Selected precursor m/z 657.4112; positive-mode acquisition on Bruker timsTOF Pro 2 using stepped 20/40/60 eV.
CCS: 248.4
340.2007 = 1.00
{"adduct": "[2M+Na]+", "formula": "C18H27N3O2", "fragments": "340.2007 C18H27N3NaO2+"}
